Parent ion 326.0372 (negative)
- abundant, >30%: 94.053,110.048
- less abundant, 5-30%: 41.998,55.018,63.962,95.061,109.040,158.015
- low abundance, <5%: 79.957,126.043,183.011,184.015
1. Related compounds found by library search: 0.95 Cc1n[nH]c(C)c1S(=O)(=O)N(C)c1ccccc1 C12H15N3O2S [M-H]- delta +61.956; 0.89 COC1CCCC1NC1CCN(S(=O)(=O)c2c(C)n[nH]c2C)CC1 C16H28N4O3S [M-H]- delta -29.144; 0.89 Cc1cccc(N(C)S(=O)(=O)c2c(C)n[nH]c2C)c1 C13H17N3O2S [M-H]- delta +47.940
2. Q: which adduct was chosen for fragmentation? [M-H]-
3. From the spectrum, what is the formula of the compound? C13H14ClN3O3S
4. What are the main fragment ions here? 95.061 C5H7N2-; 94.053 C5H6N2-; 63.962 O2S-
5. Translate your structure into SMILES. Cc1n[nH]c(C)c1S(=O)(=O)N1CCOc2ccc(Cl)cc21
6. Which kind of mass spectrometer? Orbitrap ID-X
7. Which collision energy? 60% (normalized)
